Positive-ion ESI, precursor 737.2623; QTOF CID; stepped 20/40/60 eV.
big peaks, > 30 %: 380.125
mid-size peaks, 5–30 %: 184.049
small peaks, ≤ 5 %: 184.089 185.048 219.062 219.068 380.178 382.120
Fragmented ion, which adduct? [2M+Na]+. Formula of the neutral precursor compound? C18H20ClN5O. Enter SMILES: O=C(Nc1ccc(C2CC2)nn1)N1CCN(c2ccccc2Cl)CC1. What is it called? 4-(2-chlorophenyl)-N-(6-cyclopropylpyridazin-3-yl)piperazine-1-carboxamide.
